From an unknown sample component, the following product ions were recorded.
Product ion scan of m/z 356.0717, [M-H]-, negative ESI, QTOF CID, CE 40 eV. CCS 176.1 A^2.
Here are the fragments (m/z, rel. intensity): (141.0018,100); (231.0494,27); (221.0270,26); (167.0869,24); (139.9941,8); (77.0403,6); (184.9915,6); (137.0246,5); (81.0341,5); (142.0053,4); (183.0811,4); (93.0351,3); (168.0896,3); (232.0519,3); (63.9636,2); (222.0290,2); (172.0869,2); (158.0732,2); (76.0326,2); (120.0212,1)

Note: [M-H]- assumed; M = 356.0717 + 1.0073 = 357.0790 Da.
Accurate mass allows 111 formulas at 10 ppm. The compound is C17H15N3O4S (+1.8 ppm, 12 rings plus double bonds).
Working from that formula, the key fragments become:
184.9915 C7H5O4S-, loss of C10H9N3
141.0018 C6H5O2S-, loss of C11H9N3O2
139.9941 C4H2N3OS-, loss of C13H12O3
93.0351 C6H5O-, loss of C11H9N3O3S
77.0403 C6H5-, loss of C11H9N3O4S
These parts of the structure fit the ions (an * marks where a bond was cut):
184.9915 *S(=O)(=O)c1ccc(C(=O)O)cc1
141.0018 *c1ccc(S(*)(=O)=O)cc1
77.0403 *c1ccccc1
Annotation: O=C(O)c1ccc(S(=O)(=O)Nc2cnn(Cc3ccccc3)c2)cc1, C17H15N3O4S
Caveat: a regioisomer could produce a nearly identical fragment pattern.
